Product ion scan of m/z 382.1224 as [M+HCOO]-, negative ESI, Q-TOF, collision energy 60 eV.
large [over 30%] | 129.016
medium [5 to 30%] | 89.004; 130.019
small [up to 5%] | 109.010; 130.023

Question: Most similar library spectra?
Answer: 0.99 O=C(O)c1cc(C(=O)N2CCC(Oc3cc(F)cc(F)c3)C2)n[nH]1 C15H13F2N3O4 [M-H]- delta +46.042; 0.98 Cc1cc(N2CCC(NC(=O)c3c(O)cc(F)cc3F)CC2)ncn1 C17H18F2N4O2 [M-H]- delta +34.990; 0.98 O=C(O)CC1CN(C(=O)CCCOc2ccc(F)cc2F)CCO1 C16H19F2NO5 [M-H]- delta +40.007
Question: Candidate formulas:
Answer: C16H17F2N3O3 (+1.2 ppm), C9H14F3N9O2 (+5.8 ppm), C11H23F3NO5P (-7.1 ppm), C10H22ClF2N3O5 (+7.7 ppm), C14H25ClNO4P (+9.6 ppm); 61 CHNOPSFCl formulas within 10 ppm
Question: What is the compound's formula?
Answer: C16H17F2N3O3
Question: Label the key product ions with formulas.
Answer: 129.016 C6H3F2O-
Question: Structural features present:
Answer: methoxy, urea, benzene ring, pyridine, aryl fluoride
Question: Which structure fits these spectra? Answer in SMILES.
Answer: COc1cc(CNC(=O)NCCOc2ccc(F)c(F)c2)ccn1
